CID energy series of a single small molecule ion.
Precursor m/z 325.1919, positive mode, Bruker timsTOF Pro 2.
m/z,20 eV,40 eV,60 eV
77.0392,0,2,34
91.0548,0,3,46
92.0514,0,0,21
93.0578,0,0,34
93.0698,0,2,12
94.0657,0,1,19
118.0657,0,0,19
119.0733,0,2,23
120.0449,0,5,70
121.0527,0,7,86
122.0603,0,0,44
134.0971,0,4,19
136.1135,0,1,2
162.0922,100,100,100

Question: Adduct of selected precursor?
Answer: [M+H]+
Question: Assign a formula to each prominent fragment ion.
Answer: 162.0922 C10H12NO+, 134.0971 C9H12N+, 122.0603 C7H8NO+, 121.0527 C7H7NO+, 120.0449 C7H6NO+, 119.0733 C8H9N+, 118.0657 C8H8N+, 94.0657 C6H8N+
Question: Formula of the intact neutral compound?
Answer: C20H24N2O2
Question: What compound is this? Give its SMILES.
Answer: COc1cccc(C2(NC(=O)c3cc(C)n(C4CC4)c3C)CC2)c1
Question: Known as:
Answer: 1-cyclopropyl-N-[1-(3-methoxyphenyl)cyclopropyl]-2,5-dimethyl-1H-pyrrole-3-carboxamide
